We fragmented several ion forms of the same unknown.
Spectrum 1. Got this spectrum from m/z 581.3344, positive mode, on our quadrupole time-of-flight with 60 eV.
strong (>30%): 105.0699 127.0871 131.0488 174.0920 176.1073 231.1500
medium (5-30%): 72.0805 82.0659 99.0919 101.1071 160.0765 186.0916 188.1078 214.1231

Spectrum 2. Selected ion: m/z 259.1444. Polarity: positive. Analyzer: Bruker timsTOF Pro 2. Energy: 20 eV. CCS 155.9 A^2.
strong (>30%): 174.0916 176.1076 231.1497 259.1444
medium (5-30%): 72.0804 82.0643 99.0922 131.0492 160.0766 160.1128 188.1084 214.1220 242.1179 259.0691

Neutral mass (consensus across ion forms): 290.1636 from 581.3344 as [2M+H]+; 290.1633 from 259.1444 as [M+H-CH3OH]+
1. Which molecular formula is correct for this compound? C16H22N2O3
2. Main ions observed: from the [M+H-CH3OH]+ precursor, 231.1497 C14H19N2O+, 176.1076 C11H14NO+, 174.0916 C11H12NO+, 99.0922 C5H11N2+, 72.0804 C4H10N+
3. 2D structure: COCc1cccc(CC(=O)N2CCCNC(=O)C2C)c1
